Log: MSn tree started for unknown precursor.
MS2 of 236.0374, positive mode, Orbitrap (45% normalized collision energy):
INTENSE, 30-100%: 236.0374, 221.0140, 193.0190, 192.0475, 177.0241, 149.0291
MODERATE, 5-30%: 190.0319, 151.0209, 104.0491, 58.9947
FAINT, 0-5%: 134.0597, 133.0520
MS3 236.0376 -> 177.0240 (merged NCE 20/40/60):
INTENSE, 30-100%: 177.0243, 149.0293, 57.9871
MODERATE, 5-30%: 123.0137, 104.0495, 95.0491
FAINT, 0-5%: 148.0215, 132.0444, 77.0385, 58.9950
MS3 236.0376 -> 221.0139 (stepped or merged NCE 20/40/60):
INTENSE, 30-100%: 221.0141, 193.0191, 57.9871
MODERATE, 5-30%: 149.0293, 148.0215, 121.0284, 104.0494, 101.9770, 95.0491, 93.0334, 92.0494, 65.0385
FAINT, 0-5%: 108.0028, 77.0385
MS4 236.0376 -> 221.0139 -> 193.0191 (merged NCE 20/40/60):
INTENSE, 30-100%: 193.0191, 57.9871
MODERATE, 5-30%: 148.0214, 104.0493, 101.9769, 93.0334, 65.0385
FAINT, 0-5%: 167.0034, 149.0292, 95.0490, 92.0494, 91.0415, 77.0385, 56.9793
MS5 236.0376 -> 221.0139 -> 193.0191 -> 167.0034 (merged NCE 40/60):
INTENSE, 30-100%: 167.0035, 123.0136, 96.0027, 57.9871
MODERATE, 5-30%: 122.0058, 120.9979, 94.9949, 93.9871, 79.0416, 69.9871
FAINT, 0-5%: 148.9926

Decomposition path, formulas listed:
C11H10NO3S+ -(C2H3O2)-> C9H7NOS+
C11H10NO3S+ -(CH3)-> C10H7NO3S+ -(CO)-> C9H7NO2S+ -(C2H2)-> C7H5NO2S+
{"adduct": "[M+H]+", "formula": "C11H9NO3S", "smiles": "COc1ccc(-c2ncc(C(=O)O)s2)cc1"}
